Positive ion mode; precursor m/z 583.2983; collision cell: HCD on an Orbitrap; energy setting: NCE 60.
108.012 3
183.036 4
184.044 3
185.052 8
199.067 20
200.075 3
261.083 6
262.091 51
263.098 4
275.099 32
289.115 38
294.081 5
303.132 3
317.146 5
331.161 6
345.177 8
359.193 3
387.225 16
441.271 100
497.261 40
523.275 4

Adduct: [M]+
Formula: C37H44O4P+
Precursor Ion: C37H44O4P+
Name: mitoquinone
Smiles: C1(CCCCCCCCCC[P+](c2ccccc2)(c2ccccc2)c2ccccc2)=C(C)C(=O)C(OC)=C(OC)C1=O
